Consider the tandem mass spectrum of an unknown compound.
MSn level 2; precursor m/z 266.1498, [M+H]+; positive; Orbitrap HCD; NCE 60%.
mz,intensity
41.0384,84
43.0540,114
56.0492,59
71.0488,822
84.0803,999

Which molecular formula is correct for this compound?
C13H19N3O3
Top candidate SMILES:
Cc1nc(C2CCCCN2C(=O)C2CCCO2)no1
